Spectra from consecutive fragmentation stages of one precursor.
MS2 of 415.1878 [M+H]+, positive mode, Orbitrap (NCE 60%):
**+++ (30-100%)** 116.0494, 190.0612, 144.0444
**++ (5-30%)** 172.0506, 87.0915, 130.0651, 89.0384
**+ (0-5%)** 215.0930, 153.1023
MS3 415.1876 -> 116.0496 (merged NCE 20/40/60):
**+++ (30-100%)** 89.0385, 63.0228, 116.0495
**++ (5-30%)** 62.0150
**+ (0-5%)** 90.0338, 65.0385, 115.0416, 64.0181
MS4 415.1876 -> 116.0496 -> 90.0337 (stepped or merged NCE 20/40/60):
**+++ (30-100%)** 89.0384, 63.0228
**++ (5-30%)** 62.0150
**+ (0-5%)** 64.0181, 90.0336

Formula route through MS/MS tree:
C23H23N6O2+ -(C15H17N5O2)-> C8H6N+ -(C2H2)-> C6H4N+
- Formula: C23H22N6O2
- Structure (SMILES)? O=C(Cc1c[nH]c2ccccc12)N1CCN(C(=O)c2cc(-c3ccncc3)n[nH]2)CC1
- Name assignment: 2-(1H-INDOL-3-YL)-1-{4-[5-(PYRIDIN-4-YL)-1H-PYRAZOLE-3-CARBONYL]PIPERAZIN-1-YL}ETHAN-1-ONE
